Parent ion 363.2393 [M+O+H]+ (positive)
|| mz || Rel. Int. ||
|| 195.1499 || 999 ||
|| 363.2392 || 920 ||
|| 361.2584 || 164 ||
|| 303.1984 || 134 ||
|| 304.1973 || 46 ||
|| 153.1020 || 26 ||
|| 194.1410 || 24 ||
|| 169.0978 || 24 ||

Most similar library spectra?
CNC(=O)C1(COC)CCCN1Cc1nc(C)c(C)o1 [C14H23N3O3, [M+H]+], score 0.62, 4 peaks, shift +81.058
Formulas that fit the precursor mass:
C19H30N4O2 (+0.7 ppm), C12H30N10S (-1.3 ppm), C16H31FN4O3 (-2.6 ppm), C17H35N2O3P (-4.1 ppm), C19H35FO2S (+8.5 ppm); 16 CHNOPSFCl formulas within 10 ppm
What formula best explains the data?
C19H30N4O2
Neutral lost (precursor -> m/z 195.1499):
C8H12N2O2
Best-matching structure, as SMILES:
CC(C)N1CCC(N2CCC(Oc3ccnc(CN(C)C)c3)C2)C1=O
Common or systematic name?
3-({2-[(dimethylamino)methyl]pyridin-4-yl}oxy)-1'-(propan-2-yl)-[1,3'-bipyrrolidin]-2'-one
Instrument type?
Bruker timsTOF Pro 2
Which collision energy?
20 eV
CCS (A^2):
184.3
